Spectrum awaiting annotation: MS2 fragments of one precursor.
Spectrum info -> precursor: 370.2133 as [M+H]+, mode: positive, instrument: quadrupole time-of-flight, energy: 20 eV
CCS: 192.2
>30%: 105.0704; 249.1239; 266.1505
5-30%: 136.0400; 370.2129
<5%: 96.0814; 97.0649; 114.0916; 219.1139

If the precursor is [M+H]+, then M = 370.2133 - 1.0073 = 369.2060 Da.
Searched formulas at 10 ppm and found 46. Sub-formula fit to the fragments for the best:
C14H27N9OS +0.3 ppm, 100%
C18H28FN3O4 -1.0 ppm, 100%
C21H27N3O3 +2.1 ppm, 100%
C19H32NO4P -2.4 ppm, 100%
C20H32ClNO3 -2.8 ppm, 100%
Result: C21H27N3O3 (+2.1 ppm, RDBE 10). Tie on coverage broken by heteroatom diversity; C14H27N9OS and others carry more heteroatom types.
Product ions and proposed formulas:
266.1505 C13H20N3O3+, loss of C8H8
249.1239 C13H17N2O3+, loss of C8H11N
136.0400 C7H6NO2+, loss of C14H22N2O
105.0704 C8H9+, loss of C13H19N3O3
97.0649 C6H9O+, loss of C15H19N3O2
The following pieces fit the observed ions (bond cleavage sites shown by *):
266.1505 *NC1(CNC(=O)c2c[nH]c(=O)cc2C)CCOCC1
249.1239 *C1(CNC(=O)c2c[nH]c(=O)cc2C)CCOCC1
136.0400 *C(=O)c1c[nH]c(=O)cc1C
105.0704 *C(C)c1ccccc1
In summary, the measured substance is Cc1cc(=O)[nH]cc1C(=O)NCC1(NC(C)c2ccccc2)CCOCC1, of composition C21H27N3O3.
